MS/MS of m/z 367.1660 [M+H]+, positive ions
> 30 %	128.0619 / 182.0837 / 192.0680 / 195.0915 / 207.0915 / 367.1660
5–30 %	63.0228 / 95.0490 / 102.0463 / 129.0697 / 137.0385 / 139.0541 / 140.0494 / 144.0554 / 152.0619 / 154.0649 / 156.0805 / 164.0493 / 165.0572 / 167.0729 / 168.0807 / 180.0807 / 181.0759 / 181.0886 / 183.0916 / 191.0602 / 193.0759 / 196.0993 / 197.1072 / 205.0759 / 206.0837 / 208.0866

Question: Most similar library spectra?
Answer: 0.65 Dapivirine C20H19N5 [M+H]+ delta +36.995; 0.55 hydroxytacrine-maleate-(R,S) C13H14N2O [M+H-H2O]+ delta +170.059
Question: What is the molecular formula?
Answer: C22H18N6
Question: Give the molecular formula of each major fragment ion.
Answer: 207.0915 C14H11N2+; 206.0837 C14H10N2+; 182.0837 C12H10N2+; 181.0759 C12H9N2+; 154.0649 C11H8N+; 139.0541 C11H7+; 129.0697 C10H9+; 128.0619 C10H8+
Question: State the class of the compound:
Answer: Benzenoids > Benzene and substituted derivatives > Benzonitriles
Question: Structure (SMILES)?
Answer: N(c1ccnc(Nc2ccc(C#N)cc2)n1)c1c(C)cc(C=CC#N)cc1C
Question: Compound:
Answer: Rilpivirine
Question: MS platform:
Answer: Orbitrap ID-X, MSn scans merged into one pseudo-MS2
Question: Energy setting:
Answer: merged NCE 20/40/60
